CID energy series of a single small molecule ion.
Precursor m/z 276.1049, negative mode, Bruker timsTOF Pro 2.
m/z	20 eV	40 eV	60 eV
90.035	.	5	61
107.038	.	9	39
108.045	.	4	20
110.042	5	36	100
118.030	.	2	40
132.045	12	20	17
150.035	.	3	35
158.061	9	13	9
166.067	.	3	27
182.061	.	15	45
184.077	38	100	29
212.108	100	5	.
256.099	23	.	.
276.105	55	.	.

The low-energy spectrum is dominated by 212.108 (C14H14NO-), the high-energy spectrum by 110.042 (C6H5FN-).
adduct	[M-H]-
fragments	256.099 C15H14NO3-; 212.108 C14H14NO-; 184.077 C12H10NO-; 182.061 C12H8NO-; 158.061 C10H8NO-; 132.045 C8H6NO-; 118.030 C7H4NO-; 110.042 C6H5FN-
formula	C15H16FNO3
smiles	O=C(CC1=CCCCC1)Nc1cc(C(=O)O)ccc1F
name	3-[2-(cyclohex-1-en-1-yl)acetamido]-4-fluorobenzoic acid
